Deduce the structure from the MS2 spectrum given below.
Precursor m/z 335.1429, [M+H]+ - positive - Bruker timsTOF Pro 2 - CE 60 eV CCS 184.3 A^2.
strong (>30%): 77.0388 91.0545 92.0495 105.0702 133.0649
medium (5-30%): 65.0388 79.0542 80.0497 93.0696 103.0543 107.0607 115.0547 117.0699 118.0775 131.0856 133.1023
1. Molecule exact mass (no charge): 334.1351
2. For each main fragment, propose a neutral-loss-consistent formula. 92.0495 C6H6N+, 91.0545 C7H7+, 77.0388 C6H5+
3. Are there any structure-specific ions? 77.0388 = phenyl
4. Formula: C17H22N2O3S
5. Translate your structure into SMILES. COc1ccc(S(=O)(=O)NCc2ccccn2)cc1C(C)(C)C
